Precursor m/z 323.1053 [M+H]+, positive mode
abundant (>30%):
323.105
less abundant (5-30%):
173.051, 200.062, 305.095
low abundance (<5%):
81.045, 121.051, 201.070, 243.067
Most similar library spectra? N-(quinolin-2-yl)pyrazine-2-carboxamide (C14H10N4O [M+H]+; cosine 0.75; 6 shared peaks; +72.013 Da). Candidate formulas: C16H11FN6O (+0.6 ppm), C17H19ClO4 (+2.6 ppm), C11H21ClF2O6 (-4.5 ppm); 36 CHNOPSFCl formulas within 5 ppm. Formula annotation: C16H11FN6O. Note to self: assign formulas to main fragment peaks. 305.095 C16H10FN6+, 243.067 C12H8FN4O+, 200.062 C11H7FN3+. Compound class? Diazanaphthalenes / Benzodiazines. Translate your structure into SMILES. O=C(NNc1nc2cc(F)ccc2n2cccc12)c1cnccn1. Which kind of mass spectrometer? Orbitrap ID-X. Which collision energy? NCE 20.
